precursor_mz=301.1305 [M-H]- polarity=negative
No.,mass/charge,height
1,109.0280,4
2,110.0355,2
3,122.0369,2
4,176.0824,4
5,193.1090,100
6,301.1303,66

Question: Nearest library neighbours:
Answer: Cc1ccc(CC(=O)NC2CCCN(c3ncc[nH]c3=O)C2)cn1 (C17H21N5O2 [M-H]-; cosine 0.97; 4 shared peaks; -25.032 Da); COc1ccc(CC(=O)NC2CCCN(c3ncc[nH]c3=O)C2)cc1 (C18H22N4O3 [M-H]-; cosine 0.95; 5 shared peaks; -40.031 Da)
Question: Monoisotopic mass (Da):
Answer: 302.1379
Question: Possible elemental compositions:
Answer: C15H18N4O3 (-0.4 ppm), C9H19N8O2P (+3.0 ppm), C13H25F3S2 (+9.3 ppm); 33 CHNOPSFCl formulas within 10 ppm
Question: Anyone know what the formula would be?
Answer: C15H18N4O3
Question: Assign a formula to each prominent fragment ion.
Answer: 193.1090 C9H13N4O-, 176.0824 C9H10N3O-, 109.0280 C6H5O2-
Question: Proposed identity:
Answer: 2-(furan-3-yl)-N-[1-(3-oxo-3,4-dihydropyrazin-2-yl)piperidin-3-yl]acetamide
Question: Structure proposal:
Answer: O=C(Cc1ccoc1)NC1CCCN(c2ncc[nH]c2=O)C1
Question: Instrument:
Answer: Bruker timsTOF Pro 2
Question: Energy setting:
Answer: 20/40/60 eV combined
Question: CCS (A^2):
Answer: 170.2
